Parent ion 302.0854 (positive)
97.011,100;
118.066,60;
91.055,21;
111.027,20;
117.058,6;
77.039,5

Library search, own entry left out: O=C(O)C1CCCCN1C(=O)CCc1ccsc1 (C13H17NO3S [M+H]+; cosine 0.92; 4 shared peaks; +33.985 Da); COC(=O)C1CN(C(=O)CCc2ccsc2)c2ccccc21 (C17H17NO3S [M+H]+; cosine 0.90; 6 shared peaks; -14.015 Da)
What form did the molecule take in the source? [M+H]+
Formula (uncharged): C16H15NO3S
Which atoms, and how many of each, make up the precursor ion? C16H16NO3S+
Peak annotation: 118.066 C8H8N+, 117.058 C8H7N+, 111.027 C6H7S+, 97.011 C5H5S+, 91.055 C7H7+
Identify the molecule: 1-[3-(thiophen-3-yl)propanoyl]-2,3-dihydro-1H-indole-3-carboxylic acid
Please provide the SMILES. OC(=O)C1CN(C(=O)CCc2ccsc2)c2ccccc21
MS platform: Bruker timsTOF Pro 2
Collision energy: 60 eV
Collision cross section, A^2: 166.5
